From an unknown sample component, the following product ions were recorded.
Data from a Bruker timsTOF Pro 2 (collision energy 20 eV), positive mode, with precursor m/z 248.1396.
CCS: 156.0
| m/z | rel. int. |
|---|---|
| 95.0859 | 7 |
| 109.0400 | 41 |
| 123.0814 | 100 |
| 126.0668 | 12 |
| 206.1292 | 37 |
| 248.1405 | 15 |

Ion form [M+H-CH3OH]+; neutral M computed as 248.1396 + 31.0189 = 279.1585.
For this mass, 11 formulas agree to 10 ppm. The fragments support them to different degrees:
C14H21N3O3 +0.9 ppm, 100%
C11H22FN3O4 -3.2 ppm, 79%
C8H22N7O2P +4.6 ppm, 100%
C12H26NO4P -5.0 ppm, 100%
Parsimony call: C14H21N3O3 (+0.9 ppm, RDBE 6) beats C8H22N7O2P, which covers the fragments equally but needs more heteroatom kinds.
Main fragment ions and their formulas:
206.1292 C11H16N3O+, loss of C2H2O
126.0668 C5H8N3O+, loss of C8H10O
123.0814 C8H11O+, loss of C5H7N3O
109.0400 C5H5N2O+, loss of C8H13NO
95.0859 C7H11+, loss of C6H7N3O2
Identity: methyl 2-[1-(1-methyl-1H-pyrazole-4-amido)cyclohexyl]acetate, C14H21N3O3, structure COC(=O)CC1(NC(=O)c2cnn(C)c2)CCCCC1.
